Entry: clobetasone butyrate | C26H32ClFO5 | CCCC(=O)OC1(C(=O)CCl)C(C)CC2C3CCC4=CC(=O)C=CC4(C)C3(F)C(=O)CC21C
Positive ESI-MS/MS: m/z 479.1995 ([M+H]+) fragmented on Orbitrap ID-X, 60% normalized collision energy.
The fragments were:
71.0490/47 C4H7O+, 76.9786/43 C2H2ClO+, 107.0854/37 C8H11+, 121.0647/42 C8H9O+, 145.0648/48 C10H9O+, 147.0804/69 C10H11O+, 159.0807/100 C11H11O+, 160.0887/34 C11H12O+, 171.0804/42 C12H11O+, 173.0966/30 C12H13O+, 251.1438/81 C15H20FO2+, 252.1527/29 C15H21FO2+, 261.1281/49 C16H18FO2+, 266.1667/50 C19H22O+, 276.1526/35 C17H21FO2+, 279.1384/34 C19H19O2+
